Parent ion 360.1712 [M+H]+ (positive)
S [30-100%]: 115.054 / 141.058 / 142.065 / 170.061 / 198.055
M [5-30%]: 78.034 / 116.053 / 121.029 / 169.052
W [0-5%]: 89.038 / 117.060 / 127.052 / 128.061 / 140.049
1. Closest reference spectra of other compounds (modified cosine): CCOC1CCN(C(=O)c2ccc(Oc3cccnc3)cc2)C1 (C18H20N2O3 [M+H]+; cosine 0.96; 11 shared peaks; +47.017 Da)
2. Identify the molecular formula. C22H21N3O2
3. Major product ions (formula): 198.055 C12H8NO2+, 170.061 C11H8NO+, 169.052 C11H7NO+, 142.065 C10H8N+, 141.058 C10H7N+, 121.029 C7H5O2+, 115.054 C9H7+, 78.034 C5H4N+
4. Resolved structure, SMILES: NC1CN(C(=O)c2ccc(Oc3cccnc3)cc2)CC1c1ccccc1
5. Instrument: Bruker timsTOF Pro 2
6. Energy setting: 60 eV
7. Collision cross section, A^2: 196.1
